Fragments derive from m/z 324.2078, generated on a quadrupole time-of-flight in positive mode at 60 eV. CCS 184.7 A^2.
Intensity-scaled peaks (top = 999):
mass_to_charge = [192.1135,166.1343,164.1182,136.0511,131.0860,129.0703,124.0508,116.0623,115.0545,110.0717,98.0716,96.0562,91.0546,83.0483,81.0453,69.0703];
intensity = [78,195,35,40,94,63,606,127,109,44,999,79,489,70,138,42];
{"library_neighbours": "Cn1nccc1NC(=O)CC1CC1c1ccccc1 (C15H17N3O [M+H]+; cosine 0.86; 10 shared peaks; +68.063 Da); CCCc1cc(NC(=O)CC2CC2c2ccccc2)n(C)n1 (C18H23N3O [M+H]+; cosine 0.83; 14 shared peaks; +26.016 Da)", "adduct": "[M+H]+", "neutral_mass": "323.1998", "candidate_formulas": "C20H25N3O (+2.4 ppm), C10H26FN9S (-3.3 ppm), C13H22FN9 (+7.1 ppm); 16 CHNOPSFCl formulas within 10 ppm", "formula": "C20H25N3O", "precursor_ion": "C20H26N3O+", "diagnostic_ions": "91.0546 = benzyl/tropylium", "name": "N-(3-cyclopentyl-1-methyl-1H-pyrazol-5-yl)-2-[(1S,2R)-2-phenylcyclopropyl]acetamide", "smiles": "Cn1nc(C2CCCC2)cc1NC(=O)CC1CC1c1ccccc1"}
